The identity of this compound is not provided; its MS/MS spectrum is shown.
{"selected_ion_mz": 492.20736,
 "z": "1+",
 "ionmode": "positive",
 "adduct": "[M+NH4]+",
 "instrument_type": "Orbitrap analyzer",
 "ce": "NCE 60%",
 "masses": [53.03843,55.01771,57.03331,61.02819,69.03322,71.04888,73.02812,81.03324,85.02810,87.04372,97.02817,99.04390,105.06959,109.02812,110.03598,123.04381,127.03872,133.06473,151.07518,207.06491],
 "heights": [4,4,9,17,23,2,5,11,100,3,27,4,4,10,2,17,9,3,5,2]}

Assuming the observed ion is [M+NH4]+, M is 492.20736 - 18.0338 = 474.1735 Da.
Within 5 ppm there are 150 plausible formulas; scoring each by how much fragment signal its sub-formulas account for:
C15H23FN10O7 0.0 ppm, 100%
C21H30O12 -0.4 ppm, 100%
C24H33Cl2FO4 -1.0 ppm, 100%
Result: C21H30O12 (-0.4 ppm, RDBE 7). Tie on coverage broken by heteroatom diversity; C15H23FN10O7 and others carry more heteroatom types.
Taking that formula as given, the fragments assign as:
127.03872 C6H7O3+, loss of C15H27NO9
123.04381 C7H7O2+, loss of C14H27NO10
109.02812 C6H5O2+, loss of C15H29NO10
97.02817 C5H5O2+, loss of C16H29NO10
85.02810 C4H5O2+, loss of C17H29NO10
81.03324 C5H5O+, loss of C16H29NO11
69.03322 C4H5O+, loss of C17H29NO11
61.02819 C2H5O2+, loss of C19H29NO10
57.03331 C3H5O+, loss of C18H29NO11
Cleaved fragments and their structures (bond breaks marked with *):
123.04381 *Cc1ccc(O*)c(O)c1
109.02812 *Oc1ccc(*)cc1O
Which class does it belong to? Organic oxygen compounds > Organooxygen compounds > Carbohydrates and carbohydrate conjugates
What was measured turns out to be C=CCc1ccc(OC2OC(COC3OC(CO)C(O)C(O)C3O)C(O)C(O)C2O)c(O)c1, i.e. C21H30O12.
